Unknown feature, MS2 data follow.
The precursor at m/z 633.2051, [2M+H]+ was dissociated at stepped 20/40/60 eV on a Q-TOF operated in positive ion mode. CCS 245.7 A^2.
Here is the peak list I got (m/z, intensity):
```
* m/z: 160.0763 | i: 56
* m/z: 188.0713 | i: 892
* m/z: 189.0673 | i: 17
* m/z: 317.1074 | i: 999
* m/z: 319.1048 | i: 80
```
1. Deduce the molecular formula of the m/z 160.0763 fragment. C10H10NO+
2. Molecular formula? C15H16N4O2S
3. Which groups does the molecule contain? amide, lactam, benzene ring
4. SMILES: CCc1nnc(NC(=O)c2cccc(N3CCCC3=O)c2)s1
